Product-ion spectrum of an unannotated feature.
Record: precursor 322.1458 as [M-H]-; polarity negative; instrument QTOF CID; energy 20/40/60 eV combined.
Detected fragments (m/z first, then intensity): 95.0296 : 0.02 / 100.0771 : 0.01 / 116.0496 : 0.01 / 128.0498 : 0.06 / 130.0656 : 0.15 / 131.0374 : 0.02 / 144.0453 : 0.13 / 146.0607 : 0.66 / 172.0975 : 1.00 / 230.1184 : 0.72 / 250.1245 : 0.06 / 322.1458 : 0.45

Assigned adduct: [M-H]-. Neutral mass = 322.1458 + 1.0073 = 323.1531 Da.
For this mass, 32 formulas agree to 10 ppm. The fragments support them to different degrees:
C17H22FNO4 -0.6 ppm, 100%
C13H21N7OS +0.8 ppm, 100%
C13H18FN7O2 +7.7 ppm, 100%
Fragment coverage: C17H22FNO4 equals C13H21N7OS. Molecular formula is C17H22FNO4 (-0.6 ppm, RDBE 7).
Key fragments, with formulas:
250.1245 C14H17FNO2-, loss of C3H4O2
230.1184 C14H16NO2-, loss of C3H5FO2
172.0975 C8H14NO3-, loss of C9H7FO
146.0607 C9H8NO-, loss of C8H13FO3
144.0453 C9H6NO-, loss of C8H15FO3
130.0656 C9H8N-, loss of C8H13FO4
Interpreted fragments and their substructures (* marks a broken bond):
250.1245 *N(CC1CCCO1)C(=O)CCc1ccccc1F
230.1184 *c1ccccc1CCC(=O)N(*)CC1CCCO1
172.0975 *N(CCC(=O)O)CC1CCCO1
With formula C17H22FNO4, the structure that explains the spectrum is c1cccc(CCC(=O)N(CCC(=O)O)CC2CCCO2)c1F.
